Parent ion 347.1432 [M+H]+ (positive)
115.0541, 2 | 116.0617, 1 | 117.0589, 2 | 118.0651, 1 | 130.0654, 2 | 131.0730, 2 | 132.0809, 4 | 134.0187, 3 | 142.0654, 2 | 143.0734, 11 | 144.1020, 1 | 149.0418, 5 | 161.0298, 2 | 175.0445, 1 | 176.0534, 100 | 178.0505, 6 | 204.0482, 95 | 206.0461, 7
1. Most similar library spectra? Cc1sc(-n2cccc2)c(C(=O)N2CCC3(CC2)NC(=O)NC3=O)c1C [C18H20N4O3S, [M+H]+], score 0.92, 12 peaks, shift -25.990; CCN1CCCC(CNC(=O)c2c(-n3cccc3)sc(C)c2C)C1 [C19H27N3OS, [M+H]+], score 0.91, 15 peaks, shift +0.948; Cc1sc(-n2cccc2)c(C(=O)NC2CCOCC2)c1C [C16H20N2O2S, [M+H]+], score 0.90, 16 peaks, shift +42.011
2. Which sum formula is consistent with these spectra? C18H22N2O3S
3. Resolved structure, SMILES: COC(=O)C1CCN(C(=O)c2c(-n3cccc3)sc(C)c2C)CC1
4. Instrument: Bruker timsTOF Pro 2
5. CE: 40 eV
6. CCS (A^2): 178.6
